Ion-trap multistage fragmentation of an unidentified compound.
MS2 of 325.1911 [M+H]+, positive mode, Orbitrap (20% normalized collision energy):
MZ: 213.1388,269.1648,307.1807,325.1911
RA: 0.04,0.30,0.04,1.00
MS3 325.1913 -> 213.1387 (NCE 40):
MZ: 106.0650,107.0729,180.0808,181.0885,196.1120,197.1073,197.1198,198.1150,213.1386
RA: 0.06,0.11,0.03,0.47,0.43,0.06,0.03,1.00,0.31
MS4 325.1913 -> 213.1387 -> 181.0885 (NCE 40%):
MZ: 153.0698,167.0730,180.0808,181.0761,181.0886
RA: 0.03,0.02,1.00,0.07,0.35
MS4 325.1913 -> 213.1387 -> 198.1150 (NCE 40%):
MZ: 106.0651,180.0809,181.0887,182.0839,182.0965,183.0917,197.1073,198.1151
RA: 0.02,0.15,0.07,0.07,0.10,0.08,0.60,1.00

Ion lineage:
C20H25N2O2+ -(C6H8O2)-> C14H17N2+ -(CH6N)-> C13H11N+
C20H25N2O2+ -(C6H8O2)-> C14H17N2+ -(CH3)-> C13H14N2+
Formula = C20H24N2O2
Smiles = CCC(=O)Nc1ccc(-c2ccc(NC(=O)CC)c(C)c2)cc1C
